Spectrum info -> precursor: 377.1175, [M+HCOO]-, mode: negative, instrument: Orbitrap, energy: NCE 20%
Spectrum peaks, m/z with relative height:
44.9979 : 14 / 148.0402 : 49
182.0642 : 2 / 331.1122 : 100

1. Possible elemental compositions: C17H20N2O3S (-0.5 ppm), C8H22FN6O3PS (-0.8 ppm), C12H23F2O6P (-2.2 ppm), C13H23ClF2O5 (-2.7 ppm); 37 CHNOPSFCl formulas within 5 ppm
2. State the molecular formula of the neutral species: C17H20N2O3S
3. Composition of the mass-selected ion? C18H21N2O5S-
4. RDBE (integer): 9
5. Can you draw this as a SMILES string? C1CCOCC1c1nc(C)c(C(=O)NCc2cccc(O)c2)s1
